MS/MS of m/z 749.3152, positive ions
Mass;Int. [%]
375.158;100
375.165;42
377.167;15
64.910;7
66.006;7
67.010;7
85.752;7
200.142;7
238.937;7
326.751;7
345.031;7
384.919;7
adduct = [2M+H]+
formula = C22H19FN4O
groups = amide, benzene ring, pyridine, imidazole, aryl fluoride
smiles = Cc1ccccc1CN(Cc1cccnc1)C(=O)c1cc(F)cc2[nH]cnc12
instrument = Bruker timsTOF Pro 2
collision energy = 40 eV
